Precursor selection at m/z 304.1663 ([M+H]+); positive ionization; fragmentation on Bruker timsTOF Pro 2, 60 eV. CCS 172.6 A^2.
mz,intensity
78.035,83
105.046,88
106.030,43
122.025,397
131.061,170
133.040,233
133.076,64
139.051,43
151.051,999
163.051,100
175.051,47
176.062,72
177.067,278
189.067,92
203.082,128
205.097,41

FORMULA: C16H21N3O3
GROUPS: carboxylic acid, amide, aniline nitrogen, pyridine, piperidine, pyrrolidine
SMILES: O=C(O)c1ccc(N2CCC(C(=O)N3CCCC3)CC2)nc1
